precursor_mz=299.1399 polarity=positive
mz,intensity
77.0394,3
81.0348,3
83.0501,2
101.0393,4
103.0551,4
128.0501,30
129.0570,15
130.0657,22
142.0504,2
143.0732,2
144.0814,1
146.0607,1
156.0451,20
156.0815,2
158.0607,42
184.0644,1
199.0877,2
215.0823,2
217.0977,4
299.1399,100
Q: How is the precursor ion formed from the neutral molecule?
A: [M+H]+
Q: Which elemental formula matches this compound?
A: C17H18N2O3
Q: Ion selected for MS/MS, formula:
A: C17H19N2O3+
Q: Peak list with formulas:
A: 217.0977 C12H13N2O2+; 158.0607 C10H8NO+; 156.0451 C10H6NO+; 130.0657 C9H8N+; 129.0570 C9H7N+; 128.0501 C9H6N+; 81.0348 C5H5O+
Q: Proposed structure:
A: O=C(c1cnc2ccccc2c1)N1CCOCC12CCOC2
Q: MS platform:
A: Bruker timsTOF Pro 2
Q: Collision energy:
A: stepped 20/40/60 eV
